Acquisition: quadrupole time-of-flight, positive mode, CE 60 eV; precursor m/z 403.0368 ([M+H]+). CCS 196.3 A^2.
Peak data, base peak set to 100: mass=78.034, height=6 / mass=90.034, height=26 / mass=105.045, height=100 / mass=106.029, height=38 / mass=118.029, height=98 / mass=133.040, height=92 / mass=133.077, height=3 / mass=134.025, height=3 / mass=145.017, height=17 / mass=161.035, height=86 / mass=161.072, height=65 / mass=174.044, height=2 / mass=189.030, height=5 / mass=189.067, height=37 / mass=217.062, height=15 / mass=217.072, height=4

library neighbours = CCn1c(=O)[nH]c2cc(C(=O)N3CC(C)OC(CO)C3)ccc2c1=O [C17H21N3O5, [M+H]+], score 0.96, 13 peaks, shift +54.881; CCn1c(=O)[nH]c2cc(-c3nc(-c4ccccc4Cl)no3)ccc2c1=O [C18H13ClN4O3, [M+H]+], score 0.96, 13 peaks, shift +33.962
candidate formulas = C18H12Cl2N4O3 (+2.2 ppm), C14H17Cl2FO8 (+2.7 ppm), C16H13ClF6OS (+3.8 ppm), C12H13ClF2N2O9 (+4.4 ppm), C9H15F4N2O7PS (+5.4 ppm); 276 CHNOPSFCl formulas within 10 ppm
formula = C18H12Cl2N4O3
precursor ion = C18H13Cl2N4O3+
fragments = 161.072 C9H9N2O+; 161.035 C8H5N2O2+; 133.040 C7H5N2O+
groups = benzene ring, pyrimidine, aryl chloride
smiles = CCn1c(=O)[nH]c2cc(-c3nc(-c4c(Cl)cccc4Cl)no3)ccc2c1=O
